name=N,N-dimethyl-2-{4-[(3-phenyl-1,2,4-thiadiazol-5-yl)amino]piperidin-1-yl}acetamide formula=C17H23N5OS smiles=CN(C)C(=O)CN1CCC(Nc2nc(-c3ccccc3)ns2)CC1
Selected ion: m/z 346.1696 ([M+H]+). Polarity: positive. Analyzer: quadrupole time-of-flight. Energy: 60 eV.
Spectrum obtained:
71.991=0.46; 85.011=0.41; 96.081=1.00 C6H10N+; 99.002=0.35; 104.050=0.51 C7H6N+; 127.033=0.64; 136.022=0.47; 230.075=0.36 C12H12N3S+
CCS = 180.4
